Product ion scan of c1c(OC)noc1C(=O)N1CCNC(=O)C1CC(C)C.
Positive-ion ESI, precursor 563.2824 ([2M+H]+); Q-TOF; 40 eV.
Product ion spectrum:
<pre>
86.097(0.09) C5H12N+
169.062(0.40) C7H9N2O3+
170.059(0.03)
254.150(1.00) C12H20N3O3+
282.146(0.41) C13H20N3O4+
</pre>
Ion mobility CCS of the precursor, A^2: 232.3
